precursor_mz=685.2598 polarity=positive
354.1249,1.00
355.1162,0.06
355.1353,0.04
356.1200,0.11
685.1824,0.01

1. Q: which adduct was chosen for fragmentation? [2M+Na]+
2. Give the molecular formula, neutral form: C17H21N3O2S
3. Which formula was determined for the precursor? C34H42N6NaO4S2+
4. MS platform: Bruker timsTOF Pro 2
5. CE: 20 eV
6. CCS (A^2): 242.2
